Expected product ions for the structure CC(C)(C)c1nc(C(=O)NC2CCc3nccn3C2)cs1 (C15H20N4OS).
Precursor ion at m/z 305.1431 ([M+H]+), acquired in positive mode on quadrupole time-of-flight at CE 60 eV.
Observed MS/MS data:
81.0450 28
82.0529 38
106.0531 63
111.9855 24
119.0609 43
121.0766 100
164.0826 63
168.0489 93
CCS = 179.4
